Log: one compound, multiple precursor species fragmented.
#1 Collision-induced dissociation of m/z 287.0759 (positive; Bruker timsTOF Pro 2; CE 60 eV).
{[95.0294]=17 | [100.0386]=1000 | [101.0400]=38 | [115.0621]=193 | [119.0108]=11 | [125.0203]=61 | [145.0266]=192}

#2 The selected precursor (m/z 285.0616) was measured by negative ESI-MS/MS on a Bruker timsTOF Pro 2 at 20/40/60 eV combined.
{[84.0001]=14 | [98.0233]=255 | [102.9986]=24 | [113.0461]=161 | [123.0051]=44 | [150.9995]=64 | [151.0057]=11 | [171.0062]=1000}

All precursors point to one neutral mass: 286.0686 from 287.0759 as [M+H]+; 286.0689 from 285.0616 as [M-H]-.
{"formula": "C11H9F3N4O2", "fragments": "from the [M-H]- precursor, 171.0062 C8H2F3O-; 150.9995 C8HF2O-; 123.0051 C7HF2-; 113.0461 C3H5N4O-", "smiles": "COc1nc(NC(=O)Cc2cc(F)c(F)cc2F)n[nH]1"}
